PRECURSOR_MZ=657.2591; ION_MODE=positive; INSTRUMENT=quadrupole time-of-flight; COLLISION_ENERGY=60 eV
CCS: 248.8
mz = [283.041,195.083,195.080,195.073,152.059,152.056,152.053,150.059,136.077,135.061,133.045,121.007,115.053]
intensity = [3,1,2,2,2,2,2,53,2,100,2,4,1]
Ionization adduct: [2M+H]+. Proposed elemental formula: C15H21FN2O3S. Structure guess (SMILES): CCCCS(=O)(=O)NCC(=O)NC1CCc2c(F)cccc21.
